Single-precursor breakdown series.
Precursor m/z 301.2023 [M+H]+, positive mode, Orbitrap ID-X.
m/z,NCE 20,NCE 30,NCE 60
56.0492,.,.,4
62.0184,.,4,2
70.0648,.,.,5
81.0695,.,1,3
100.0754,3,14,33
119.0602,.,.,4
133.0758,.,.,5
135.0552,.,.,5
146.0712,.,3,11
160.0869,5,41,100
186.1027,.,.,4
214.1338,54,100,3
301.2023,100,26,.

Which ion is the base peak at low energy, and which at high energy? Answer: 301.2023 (C17H25N4O+) and 160.0869 (C9H10N3+), respectively.
{"formula": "C17H24N4O", "smiles": "Cc1nc(N2CCCC(CN3CCOCC3)C2)ccc1C#N"}
